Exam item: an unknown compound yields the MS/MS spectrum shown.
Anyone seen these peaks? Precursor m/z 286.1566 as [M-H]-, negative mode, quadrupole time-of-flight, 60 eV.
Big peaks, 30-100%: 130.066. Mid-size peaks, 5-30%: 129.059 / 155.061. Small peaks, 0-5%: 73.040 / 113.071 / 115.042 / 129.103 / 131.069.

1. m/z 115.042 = C8H5N-
2. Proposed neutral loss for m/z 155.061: C6H13NO2
3. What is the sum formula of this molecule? C16H21N3O2
4. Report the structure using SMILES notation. Cc1[nH]c2ccccc2c1C(=O)NCC(=O)NC(C)(C)C
